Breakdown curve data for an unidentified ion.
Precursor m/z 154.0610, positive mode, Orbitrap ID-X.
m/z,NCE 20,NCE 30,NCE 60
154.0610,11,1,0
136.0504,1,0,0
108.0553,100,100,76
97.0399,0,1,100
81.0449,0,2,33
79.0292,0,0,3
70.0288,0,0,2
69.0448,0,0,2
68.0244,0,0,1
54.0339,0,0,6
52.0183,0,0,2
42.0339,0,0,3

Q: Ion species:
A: [M+H]+
Q: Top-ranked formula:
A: C6H7N3O2
Q: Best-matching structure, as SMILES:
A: O=C(O)CNc1ncccn1
